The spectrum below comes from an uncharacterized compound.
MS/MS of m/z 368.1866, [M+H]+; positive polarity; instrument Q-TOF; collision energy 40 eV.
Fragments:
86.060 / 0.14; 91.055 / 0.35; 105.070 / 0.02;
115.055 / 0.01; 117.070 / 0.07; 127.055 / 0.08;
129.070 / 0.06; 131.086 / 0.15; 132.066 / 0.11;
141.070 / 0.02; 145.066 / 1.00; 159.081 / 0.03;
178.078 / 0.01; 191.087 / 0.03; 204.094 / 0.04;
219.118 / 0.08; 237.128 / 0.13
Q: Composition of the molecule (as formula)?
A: C22H25NO4
Q: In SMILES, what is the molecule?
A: O=C(O)C1COCCN1C(=O)CC(Cc1ccccc1)Cc1ccccc1
